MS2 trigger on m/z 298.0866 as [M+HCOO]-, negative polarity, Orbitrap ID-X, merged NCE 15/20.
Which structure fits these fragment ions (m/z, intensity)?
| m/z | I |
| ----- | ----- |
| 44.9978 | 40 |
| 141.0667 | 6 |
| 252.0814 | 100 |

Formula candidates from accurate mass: C11H15N3O2S (-0.4 ppm), C10H17ClFNO3 (+1.2 ppm), C9H9F2N7 (-1.4 ppm), C8H16FN3O3S (-4.9 ppm); 9 CHNOPSFCl formulas within 5 ppm
Best-fit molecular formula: C11H15N3O2S
Peak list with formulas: 252.0814 C11H14N3O2S-; 141.0667 C6H9N2O2-
Detected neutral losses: CH2O2 (formic acid from the adduct) to 252.0814
SMILES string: Cc1ncsc1CNC(=O)C1CCNC(=O)C1
